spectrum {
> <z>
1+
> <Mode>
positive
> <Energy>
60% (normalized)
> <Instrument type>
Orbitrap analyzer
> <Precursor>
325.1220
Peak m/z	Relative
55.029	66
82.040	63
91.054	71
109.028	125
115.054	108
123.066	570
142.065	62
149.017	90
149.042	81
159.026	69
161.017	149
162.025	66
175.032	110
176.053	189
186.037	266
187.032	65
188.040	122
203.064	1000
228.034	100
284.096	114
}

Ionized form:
[M+H]+
Neutral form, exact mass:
324.1157
Which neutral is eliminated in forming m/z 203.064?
C5H6N4
Molecular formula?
C16H16N6S
Functional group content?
aniline nitrogen, nitrile, thiophene, pyrazole, pyrimidine
Propose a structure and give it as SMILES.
c1(C#N)c(C)nn(-c2ncnc3sc4c(c23)CCCCC4)c1N
